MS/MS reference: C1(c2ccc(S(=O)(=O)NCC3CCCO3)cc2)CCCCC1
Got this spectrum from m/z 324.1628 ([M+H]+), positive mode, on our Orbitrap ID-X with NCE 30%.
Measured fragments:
mass,relative abundance,Annotation
43.0177,3,C2H3O+
56.0492,12,C3H6N+
57.0696,4,C4H9+
67.0539,21,C5H7+
71.0487,5,C4H7O+
84.0804,100,C5H10N+
85.0644,26,C5H9O+
91.0540,2,C7H7+
177.1271,7,
207.0837,11,C12H15OS+
223.0786,39,C12H15O2S+
240.1050,12,C12H18NO2S+
252.1053,2,C13H18NO2S+
324.1613,2,C17H26NO3S+
